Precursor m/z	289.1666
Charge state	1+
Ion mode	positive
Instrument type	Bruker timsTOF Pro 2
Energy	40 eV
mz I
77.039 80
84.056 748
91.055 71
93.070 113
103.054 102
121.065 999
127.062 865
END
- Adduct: [M+H]+
- Can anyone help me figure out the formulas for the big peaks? 127.062 C4H7N4O+, 121.065 C8H9O+, 103.054 C8H7+, 93.070 C7H9+, 91.055 C7H7+, 84.056 C3H6N3+, 77.039 C6H5+
- Label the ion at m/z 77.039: C6H5+
- Going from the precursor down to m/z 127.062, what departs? C11H14O
- Telltale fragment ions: 91.055 = benzyl/tropylium; 77.039 = phenyl
- what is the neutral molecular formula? C15H20N4O2
- Suggested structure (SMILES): CC(C)Oc1ccc(C(C)NC(=O)c2cnnn2C)cc1
